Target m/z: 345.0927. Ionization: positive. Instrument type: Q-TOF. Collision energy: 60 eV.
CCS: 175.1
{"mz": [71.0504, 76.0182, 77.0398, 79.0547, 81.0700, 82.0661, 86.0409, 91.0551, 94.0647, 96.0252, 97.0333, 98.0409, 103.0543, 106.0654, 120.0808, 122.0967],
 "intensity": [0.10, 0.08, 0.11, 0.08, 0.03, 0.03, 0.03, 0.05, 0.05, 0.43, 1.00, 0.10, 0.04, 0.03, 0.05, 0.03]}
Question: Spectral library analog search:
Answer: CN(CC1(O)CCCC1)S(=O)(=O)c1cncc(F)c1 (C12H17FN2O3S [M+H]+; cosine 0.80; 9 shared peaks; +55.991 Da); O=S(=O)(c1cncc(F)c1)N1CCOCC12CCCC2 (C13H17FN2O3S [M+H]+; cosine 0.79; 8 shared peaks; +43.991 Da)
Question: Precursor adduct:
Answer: [M+H]+
Question: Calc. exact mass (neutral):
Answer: 344.0842
Question: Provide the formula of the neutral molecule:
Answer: C14H17FN2O5S
Question: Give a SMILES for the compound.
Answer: O=C(O)C1C(C2CCCO2)CCN1S(=O)(=O)c1cncc(F)c1
